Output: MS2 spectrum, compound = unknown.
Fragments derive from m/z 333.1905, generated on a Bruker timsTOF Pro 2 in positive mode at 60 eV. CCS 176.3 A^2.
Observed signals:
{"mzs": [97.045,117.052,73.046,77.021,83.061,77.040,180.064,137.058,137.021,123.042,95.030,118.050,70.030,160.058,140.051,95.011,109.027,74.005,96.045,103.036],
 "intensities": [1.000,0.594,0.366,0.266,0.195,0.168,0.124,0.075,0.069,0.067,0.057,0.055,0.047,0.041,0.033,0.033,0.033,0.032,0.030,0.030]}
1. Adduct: [M+H]+
2. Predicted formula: C15H23F3N4O
3. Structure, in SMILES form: Cc1nccn1CC(C)CNC(=O)N1CC(C)(CC(F)(F)F)C1
